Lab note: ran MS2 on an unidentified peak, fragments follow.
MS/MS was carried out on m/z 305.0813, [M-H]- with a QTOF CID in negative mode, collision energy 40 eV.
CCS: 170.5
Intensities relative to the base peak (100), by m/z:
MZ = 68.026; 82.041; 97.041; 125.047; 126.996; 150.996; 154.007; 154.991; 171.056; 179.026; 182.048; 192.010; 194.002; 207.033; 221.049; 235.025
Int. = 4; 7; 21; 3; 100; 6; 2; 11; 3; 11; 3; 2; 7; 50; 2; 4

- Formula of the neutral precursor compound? C14H15ClN4O2
- Identify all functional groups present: amide, benzene ring, aryl chloride
- Which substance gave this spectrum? N-(9-chloro-2,3,4,5-tetrahydro-1-benzoxepin-5-yl)-2-(1H-1,2,3-triazol-1-yl)acetamide
- Report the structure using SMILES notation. O=C(Cn1ccnn1)NC1CCCOc2c(Cl)cccc21
